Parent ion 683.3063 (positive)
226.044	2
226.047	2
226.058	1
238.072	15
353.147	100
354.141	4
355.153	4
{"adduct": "[2M+Na]+", "neutral_mass": "330.1580", "formula": "C18H22N2O4", "precursor_ion": "C36H44N4NaO8+", "fragments": "353.147 C18H22N2NaO4+", "smiles": "O(CC)C(=O)C(C)(C)N(C)C(=O)c1nc(-c2ccccc2)oc1C", "instrument": "Bruker timsTOF Pro 2", "collision_energy": "60 eV", "ccs": "249.0"}
